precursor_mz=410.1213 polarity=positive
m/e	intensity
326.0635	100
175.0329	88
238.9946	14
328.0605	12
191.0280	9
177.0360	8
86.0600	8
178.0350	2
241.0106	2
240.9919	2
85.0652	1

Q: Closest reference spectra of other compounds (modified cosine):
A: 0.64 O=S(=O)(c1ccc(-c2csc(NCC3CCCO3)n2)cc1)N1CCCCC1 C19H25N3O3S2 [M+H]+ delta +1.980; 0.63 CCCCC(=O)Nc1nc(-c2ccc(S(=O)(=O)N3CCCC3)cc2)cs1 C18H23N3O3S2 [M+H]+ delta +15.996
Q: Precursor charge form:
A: [M+H]+
Q: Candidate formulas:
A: C24H13F2N5 (+0.3 ppm), C18H23N3O4S2 (+2.5 ppm), C15H19ClF3N5O3 (+2.9 ppm), C11H20FN9O3S2 (+6.3 ppm), C16H22F2NO7P (+9.4 ppm); 178 CHNOPSFCl formulas within 10 ppm
Q: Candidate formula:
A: C18H23N3O4S2
Q: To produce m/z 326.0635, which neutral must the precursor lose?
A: C5H8O
Q: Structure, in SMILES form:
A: CC(C)CC(=O)Nc1nc(-c2ccc(S(=O)(=O)N3CCOCC3)cc2)cs1
Q: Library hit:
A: 3-methyl-N-{4-[4-(morpholine-4-sulfonyl)phenyl]-1,3-thiazol-2-yl}butanamide
Q: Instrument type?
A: Bruker timsTOF Pro 2
Q: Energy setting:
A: 40 eV
Q: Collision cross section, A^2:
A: 208.4
